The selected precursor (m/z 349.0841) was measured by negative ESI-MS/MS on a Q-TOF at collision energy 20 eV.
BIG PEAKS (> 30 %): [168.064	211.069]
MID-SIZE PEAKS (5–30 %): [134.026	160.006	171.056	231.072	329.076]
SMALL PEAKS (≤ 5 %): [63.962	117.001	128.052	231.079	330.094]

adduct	[M-H]-
formula	C14H17F3N2O3S
neutral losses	FH (hydrogen fluoride) to 329.076
rdbe	6
groups	sulfone; urea; benzene ring; trifluoromethyl
smiles	C1CC(NC(=O)NC(Cc2ccccc2)C(F)(F)F)CS1(=O)=O
